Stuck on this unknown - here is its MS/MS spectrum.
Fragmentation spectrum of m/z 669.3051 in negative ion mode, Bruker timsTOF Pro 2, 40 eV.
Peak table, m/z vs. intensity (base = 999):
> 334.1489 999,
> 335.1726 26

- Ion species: [2M-H]-
- what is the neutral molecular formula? C18H25NO3S
- Structure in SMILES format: O=C(NC1CCC(C(=O)O)CC1)c1csc(C2CCCCC2)c1
- Compound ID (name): 4-(5-cyclohexylthiophene-3-amido)cyclohexane-1-carboxylic acid
